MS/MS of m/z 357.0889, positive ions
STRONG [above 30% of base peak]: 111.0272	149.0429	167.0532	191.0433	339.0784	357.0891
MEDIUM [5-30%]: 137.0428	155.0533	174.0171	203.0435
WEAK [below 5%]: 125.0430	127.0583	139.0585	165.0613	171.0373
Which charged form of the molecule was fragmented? [M+H]+
Possible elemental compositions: C16H15F3N2O2S (+2.8 ppm), C11H16N8O2S2 (-6.0 ppm), C23H13FO3 (-9.1 ppm); 133 CHNOPSFCl formulas within 10 ppm
Elemental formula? C16H15F3N2O2S
Top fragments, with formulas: 339.0784 C16H14F3N2OS+, 203.0435 C8H6F3N2O+, 191.0433 C7H6F3N2O+
Annotation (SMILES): CC1(CNC(=O)c2ncccc2C(F)(F)F)OCCc2sccc21
Instrument: Bruker timsTOF Pro 2
Collision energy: 20 eV
CCS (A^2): 169.8
